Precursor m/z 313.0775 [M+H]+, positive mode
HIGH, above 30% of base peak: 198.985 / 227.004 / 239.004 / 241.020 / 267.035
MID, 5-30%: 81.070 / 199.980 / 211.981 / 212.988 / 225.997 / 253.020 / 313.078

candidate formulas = C14H17ClN2O2S (+1.0 ppm), C12H19ClFO4P (+2.8 ppm), C12H22ClO3PS (-4.3 ppm); 38 CHNOPSFCl formulas within 5 ppm
formula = C14H17ClN2O2S
fragments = 267.035 C12H12ClN2OS+, 253.020 C11H10ClN2OS+, 241.020 C10H10ClN2OS+, 239.004 C10H8ClN2OS+, 227.004 C9H8ClN2OS+, 212.988 C8H6ClN2OS+, 81.070 C6H9+
smiles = COc1ccc(Cl)c2sc(N3CCCC(CO)C3)nc12
instrument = Orbitrap ID-X
collision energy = NCE 60%
